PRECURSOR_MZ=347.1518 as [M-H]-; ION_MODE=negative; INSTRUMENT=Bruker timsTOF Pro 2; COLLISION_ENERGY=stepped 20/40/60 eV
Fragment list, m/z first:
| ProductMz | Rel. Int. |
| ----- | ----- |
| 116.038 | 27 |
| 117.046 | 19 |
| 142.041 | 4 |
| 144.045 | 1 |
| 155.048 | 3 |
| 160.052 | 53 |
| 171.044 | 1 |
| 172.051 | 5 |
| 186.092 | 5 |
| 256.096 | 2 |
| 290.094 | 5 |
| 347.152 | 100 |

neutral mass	348.1586
fragments	160.052 C8H6N3O-, 117.046 C7H5N2-, 116.038 C7H4N2-
formula	C20H20N4O2
groups	amide; benzene ring; pyrazole
smiles	O=C(NC(Cc1ccccc1)C(=O)NC1CC1)c1cccc2[nH]ncc12
